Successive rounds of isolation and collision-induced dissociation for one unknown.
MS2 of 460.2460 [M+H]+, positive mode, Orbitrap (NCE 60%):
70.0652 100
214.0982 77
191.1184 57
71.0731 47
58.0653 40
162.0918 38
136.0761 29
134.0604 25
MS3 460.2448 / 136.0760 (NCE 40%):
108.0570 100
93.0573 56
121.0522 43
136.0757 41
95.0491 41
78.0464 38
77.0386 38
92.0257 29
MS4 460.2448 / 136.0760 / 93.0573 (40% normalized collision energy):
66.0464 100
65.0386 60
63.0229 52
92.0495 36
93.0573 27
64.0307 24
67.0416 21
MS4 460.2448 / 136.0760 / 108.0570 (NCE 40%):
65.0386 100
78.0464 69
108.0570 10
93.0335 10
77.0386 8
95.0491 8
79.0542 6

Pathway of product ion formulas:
C25H30N7O2+, minus C17H20N6O gives C8H10NO+, minus C2H3O gives C6H7N+
C25H30N7O2+, minus C17H20N6O gives C8H10NO+, minus CH2N gives C7H8O+
What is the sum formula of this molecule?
C25H29N7O2
Compound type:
Diazinanes / Piperazines
Suggested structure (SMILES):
COc1cc(N2CCN(C)CC2)ccc1Nc1ncc2c(n1)N(C)c1ccccc1C(=O)N2C
Can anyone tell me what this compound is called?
ERK5-IN-1
